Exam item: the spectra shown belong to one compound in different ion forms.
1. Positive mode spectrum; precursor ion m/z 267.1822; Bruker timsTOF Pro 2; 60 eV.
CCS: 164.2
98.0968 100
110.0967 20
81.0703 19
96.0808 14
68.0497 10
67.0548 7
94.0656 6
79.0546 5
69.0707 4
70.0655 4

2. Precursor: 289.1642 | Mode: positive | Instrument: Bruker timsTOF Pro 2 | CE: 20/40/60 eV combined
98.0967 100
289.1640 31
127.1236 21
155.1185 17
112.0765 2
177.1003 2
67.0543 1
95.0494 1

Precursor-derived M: 266.1749 from 267.1822 as [M+H]+; 266.1750 from 289.1642 as [M+Na]+.
formula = C13H22N4O2
fragments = from the [M+Na]+ precursor, 155.1185 C8H15N2O+, 127.1236 C7H15N2+, 98.0967 C6H12N+
smiles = C(C)Cc1nc(CN(C)C2(C(N)=O)CCCC2)no1
